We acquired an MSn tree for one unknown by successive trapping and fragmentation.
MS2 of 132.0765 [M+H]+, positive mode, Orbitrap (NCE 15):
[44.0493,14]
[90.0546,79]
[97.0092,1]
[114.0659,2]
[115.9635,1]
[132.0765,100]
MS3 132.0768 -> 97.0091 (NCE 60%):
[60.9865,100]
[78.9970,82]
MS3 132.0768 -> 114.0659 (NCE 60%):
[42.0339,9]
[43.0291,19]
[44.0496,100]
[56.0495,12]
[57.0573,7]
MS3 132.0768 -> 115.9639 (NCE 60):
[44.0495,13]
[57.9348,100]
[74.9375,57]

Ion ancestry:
C4H10N3O2+ -(H2O)-> C4H8N3O+
What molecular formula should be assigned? C4H9N3O2
Which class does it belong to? Carboxylic acids and derivatives / Amino acids, peptides, and analogues
Assigned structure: CN(CC(=O)O)C(=N)N
Any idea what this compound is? creatine
List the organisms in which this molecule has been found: Homo sapiens, Mus musculus
